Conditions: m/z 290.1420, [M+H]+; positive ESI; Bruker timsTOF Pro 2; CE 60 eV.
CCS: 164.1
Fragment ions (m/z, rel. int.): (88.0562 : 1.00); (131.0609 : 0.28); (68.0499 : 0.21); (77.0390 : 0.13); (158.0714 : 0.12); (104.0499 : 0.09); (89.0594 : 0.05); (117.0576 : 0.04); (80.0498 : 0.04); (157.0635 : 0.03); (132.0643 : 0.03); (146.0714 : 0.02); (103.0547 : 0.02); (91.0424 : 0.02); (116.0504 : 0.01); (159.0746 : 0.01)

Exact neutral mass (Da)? 289.1339. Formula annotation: C14H16FN5O. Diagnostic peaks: 77.0390 = phenyl. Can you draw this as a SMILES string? NC(=O)C1CC(F)CN1Cc1ncnn1-c1ccccc1.
